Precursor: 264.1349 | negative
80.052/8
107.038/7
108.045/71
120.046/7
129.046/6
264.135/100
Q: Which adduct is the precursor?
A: [M-H]-
Q: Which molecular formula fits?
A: C13H19N3O3
Q: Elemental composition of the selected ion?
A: C13H18N3O3-
Q: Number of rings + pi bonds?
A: 6
Q: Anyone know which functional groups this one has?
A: amide, tertiary amine, pyridine, morpholine
Q: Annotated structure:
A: Cn1cc(C(=O)NCCN2CCOCC2)ccc1=O
Q: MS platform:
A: Bruker timsTOF Pro 2
Q: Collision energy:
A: 20/40 eV combined
Q: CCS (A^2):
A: 169.6
